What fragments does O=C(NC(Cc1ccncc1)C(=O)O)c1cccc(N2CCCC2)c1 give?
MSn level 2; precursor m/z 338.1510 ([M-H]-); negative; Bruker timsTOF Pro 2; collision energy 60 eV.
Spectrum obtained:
abundant [above 30% of base peak]: [92.051 [C6H6N-]]
less abundant [5-30%]: [78.035 [C5H4N-] 104.051 [C7H6N-]]
low abundance [below 5%]: [117.046 [C7H5N2-]]
Collision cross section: 188.1
